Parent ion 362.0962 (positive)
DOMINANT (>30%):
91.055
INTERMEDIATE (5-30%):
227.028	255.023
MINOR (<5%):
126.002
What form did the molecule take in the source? [M+H]+
Neutral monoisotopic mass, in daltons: 361.0885
Elemental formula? C20H15N3O2S
Parent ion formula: C20H16N3O2S+
Give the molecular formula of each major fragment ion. 255.023 C13H7N2O2S+, 227.028 C12H7N2OS+, 91.055 C7H7+
Identify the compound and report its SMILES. O=C(NCc1ccccc1)c1cccc(Oc2ncnc3sccc23)c1
Compound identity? N-benzyl-3-{thieno[2,3-d]pyrimidin-4-yloxy}benzamide
Instrument: Bruker timsTOF Pro 2
Which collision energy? 40 eV
Collision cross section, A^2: 195.3
